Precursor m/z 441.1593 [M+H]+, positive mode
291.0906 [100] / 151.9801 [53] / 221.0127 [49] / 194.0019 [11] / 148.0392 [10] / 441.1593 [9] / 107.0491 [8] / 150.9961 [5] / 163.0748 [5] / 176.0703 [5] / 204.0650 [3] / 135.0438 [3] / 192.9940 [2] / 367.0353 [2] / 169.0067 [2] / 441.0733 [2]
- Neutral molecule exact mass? 440.1518
- Formulas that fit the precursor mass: C22H24N4O4S (+0.4 ppm), C14H25F5N4O4S (+0.8 ppm), C18H28F3N2O3PS (+2.2 ppm), C14H29FO14 (-4.8 ppm); 124 CHNOPSFCl formulas within 5 ppm
- What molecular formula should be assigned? C22H24N4O4S
- Write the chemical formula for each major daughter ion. 291.0906 C13H15N4O2S+; 221.0127 C8H5N4O2S+; 163.0748 C10H11O2+; 107.0491 C7H7O+
- functional_groups: ketone; benzene ring; thiophene; pyrimidine
- Suggested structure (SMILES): CCOc1ccc(C(=O)Cn2nc3n(CCC(C)C)c(=O)c4sccc4n3c2=O)cc1
- Instrument: Orbitrap ID-X
- Energy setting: stepped or merged NCE 20/30/60
